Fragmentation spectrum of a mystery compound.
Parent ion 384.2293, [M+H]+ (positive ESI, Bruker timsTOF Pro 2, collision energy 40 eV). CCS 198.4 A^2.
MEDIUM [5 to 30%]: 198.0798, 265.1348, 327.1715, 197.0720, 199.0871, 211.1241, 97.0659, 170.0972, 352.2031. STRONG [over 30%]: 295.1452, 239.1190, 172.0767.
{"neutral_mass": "383.2209", "precursor_ion": "C22H30N3O3+", "fragments": "295.1452 C18H19N2O2+, 239.1190 C15H15N2O+, 198.0798 C12H10N2O+", "formula": "C22H29N3O3", "rdbe": "10", "groups": "amide; methoxy; tertiary amine; benzene ring; pyridine", "smiles": "CCN1CCc2nc3ccccc3c(C(=O)NCC3(OC)CCOCC3)c2C1"}
